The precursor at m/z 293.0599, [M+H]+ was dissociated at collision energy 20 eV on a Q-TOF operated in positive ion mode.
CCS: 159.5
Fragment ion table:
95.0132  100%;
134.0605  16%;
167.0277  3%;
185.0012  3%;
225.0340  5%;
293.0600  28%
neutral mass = 292.0518
fragments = 225.0340 C9H9N2O3S+, 185.0012 C6H5N2O3S+, 134.0605 C8H8NO+, 95.0132 C5H3O2+
formula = C13H12N2O4S
smiles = COC(=O)c1cnc(N(C(=O)c2ccco2)C2CC2)s1
